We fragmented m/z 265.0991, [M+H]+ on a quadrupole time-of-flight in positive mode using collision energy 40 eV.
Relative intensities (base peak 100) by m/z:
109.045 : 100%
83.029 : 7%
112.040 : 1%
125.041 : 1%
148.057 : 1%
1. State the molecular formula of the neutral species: C13H13FN2O3
2. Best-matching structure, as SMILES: Cc1cc(OCC(=O)NCc2ccccc2F)no1
